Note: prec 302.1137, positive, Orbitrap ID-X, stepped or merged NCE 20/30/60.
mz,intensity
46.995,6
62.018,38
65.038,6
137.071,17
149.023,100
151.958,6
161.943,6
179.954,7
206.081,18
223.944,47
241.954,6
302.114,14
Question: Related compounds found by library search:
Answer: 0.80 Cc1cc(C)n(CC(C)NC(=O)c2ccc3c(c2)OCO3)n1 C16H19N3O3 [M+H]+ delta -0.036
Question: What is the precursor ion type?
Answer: [M+H]+
Question: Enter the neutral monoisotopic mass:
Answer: 301.1063
Question: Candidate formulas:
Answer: C15H15N3O4 (+0.6 ppm), C8H21ClN5O3P (-2.1 ppm), C12H19ClF3NO2 (+2.6 ppm), C12H16FN3O5 (-3.2 ppm), C16H11N7 (-3.9 ppm); 20 CHNOPSFCl formulas within 5 ppm
Question: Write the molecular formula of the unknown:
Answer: C15H15N3O4
Question: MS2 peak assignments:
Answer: 206.081 C11H12NO3+, 149.023 C8H5O3+, 137.071 C7H9N2O+, 65.038 C5H5+
Question: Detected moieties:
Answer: amide; benzene ring
Question: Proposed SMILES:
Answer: O=C(NCCCn1ncccc1=O)c1ccc2c(c1)OCO2
